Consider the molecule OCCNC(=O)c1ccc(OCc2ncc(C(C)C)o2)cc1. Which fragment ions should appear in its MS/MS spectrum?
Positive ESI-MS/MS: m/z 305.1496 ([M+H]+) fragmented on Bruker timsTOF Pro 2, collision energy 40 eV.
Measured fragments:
strong (>30%): 121.029 [C7H5O2+] 124.076 [C7H10NO+]
medium (5-30%): 79.054 [C6H7+] 81.057 [C5H7N+] 82.066 [C5H8N+] 93.034 [C6H5O+] 94.065 [C6H8N+] 96.081 [C6H10N+] 110.060 [C6H8NO+]
weak (<5%): 68.050 [C4H6N+] 77.039 [C6H5+] 80.049 [C5H6N+] 106.065 [C7H8N+] 120.045 [C7H6NO+]
